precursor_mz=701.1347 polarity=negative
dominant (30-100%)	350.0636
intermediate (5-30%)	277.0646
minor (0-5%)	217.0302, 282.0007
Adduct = [2M-H]-
Formula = C15H17N3O3S2
Precursor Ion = C30H33N6O6S4-
Fragments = 350.0636 C15H16N3O3S2-
Instrument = Bruker timsTOF Pro 2
Collision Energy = 20/40/60 eV combined
Ccs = 251.1
